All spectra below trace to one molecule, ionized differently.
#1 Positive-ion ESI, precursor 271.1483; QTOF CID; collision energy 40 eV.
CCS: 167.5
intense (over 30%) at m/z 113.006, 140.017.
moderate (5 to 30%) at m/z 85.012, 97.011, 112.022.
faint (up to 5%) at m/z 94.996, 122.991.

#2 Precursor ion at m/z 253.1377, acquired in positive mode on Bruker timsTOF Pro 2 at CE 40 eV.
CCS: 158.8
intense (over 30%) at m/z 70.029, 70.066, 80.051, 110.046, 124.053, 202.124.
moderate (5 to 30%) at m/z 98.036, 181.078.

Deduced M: 270.1410 from 271.1483 as [M+H]+, 270.1410 from 253.1377 as [M+H-H2O]+.
Q: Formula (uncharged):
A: C13H22N2O2S
Q: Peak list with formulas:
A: from the [M+H-H2O]+ precursor, 181.078 C9H13N2S+; 70.066 C4H8N+
Q: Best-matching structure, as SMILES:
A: CC(C)C(NCc1cc(C(N)=O)cs1)C(C)(C)O
